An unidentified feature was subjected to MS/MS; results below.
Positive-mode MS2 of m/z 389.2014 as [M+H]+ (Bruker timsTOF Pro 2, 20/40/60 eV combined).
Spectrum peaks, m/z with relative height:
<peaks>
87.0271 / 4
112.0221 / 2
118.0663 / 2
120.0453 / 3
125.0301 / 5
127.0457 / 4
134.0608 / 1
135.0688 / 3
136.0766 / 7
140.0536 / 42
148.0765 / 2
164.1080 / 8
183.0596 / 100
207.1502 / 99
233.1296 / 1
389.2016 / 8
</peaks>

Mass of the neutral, [M+H]+ basis: 389.2014 - 1.0073 = 388.1941 Da
Accurate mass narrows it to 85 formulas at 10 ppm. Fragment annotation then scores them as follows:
C17H29FN4O3S -0.8 ppm, 99%
C20H28N4O2S +2.1 ppm, 99%
C18H33N2O3PS -2.1 ppm, 100%
Candidate C20H28N4O2S preferred (+2.1 ppm, RDBE 9); candidates such as C18H33N2O3PS achieve the same coverage only with more heteroatom kinds.
Formulas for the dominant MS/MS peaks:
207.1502 C12H19N2O+, loss of C8H10N2OS
183.0596 C8H11N2OS+, loss of C12H18N2O
164.1080 C10H14NO+, loss of C10H15N3OS
140.0536 C7H10NS+, loss of C13H19N3O2
136.0766 C8H10NO+, loss of C12H19N3OS
Cleaved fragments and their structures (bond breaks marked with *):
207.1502 *N1CCN(c2ccccc2OCC)CC1
183.0596 *C(=O)NCCc1ncc(CC)s1
140.0536 *CCc1ncc(CC)s1
136.0766 *N(*)c1ccccc1OCC
What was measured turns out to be CCOc1ccccc1N1CCN(C(=O)NCCc2ncc(CC)s2)CC1, i.e. C20H28N4O2S.
